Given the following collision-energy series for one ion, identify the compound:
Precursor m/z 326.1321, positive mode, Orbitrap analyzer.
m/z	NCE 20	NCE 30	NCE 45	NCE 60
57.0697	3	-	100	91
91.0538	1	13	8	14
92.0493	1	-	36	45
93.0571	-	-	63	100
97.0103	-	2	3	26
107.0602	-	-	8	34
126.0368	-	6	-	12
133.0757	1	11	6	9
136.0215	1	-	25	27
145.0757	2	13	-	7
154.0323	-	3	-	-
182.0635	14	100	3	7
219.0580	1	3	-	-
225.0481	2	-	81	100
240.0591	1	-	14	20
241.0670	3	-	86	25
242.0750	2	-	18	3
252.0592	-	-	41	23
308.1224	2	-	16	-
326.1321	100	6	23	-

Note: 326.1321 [C18H20N3OS+] is the top peak at low CE, replaced by 93.0571 [C6H7N+] once the energy is high.
1. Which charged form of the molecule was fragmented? [M+H]+
2. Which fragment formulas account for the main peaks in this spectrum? 308.1224 C18H18N3S+, 252.0592 C14H10N3S+, 242.0750 C13H12N3S+, 240.0591 C13H10N3S+, 225.0481 C13H9N2S+, 145.0757 C9H9N2+, 136.0215 C7H6NS+, 107.0602 C6H7N2+
3. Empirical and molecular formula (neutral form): C18H19N3OS
4. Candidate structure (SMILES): CC(C)(C)C(=O)N(Cc1ccccn1)c1nc2ccccc2s1
